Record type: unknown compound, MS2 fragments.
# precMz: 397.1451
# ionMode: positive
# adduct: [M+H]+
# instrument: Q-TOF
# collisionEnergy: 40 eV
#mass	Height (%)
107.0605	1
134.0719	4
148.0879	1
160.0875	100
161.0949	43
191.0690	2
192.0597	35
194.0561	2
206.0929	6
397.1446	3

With [M+H]+ as the ion type, we get M = 397.1451 - 1.0073 = 396.1378.
Taking C19H20N6O2S from the 155 candidates at 10 ppm (+2.5 ppm error, RDBE 13).
Given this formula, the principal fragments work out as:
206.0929 C10H12N3O2+, loss of C9H9N3S
192.0597 C9H10N3S+, loss of C10H11N3O2
160.0875 C9H10N3+, loss of C10H11N3O2S
134.0719 C7H8N3+, loss of C12H13N3O2S
Pretty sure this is COc1ccc(-c2nnc(SCc3cn4c(C)cc(C)nc4n3)[nH]2)c(OC)c1 - formula checks out as C19H20N6O2S.
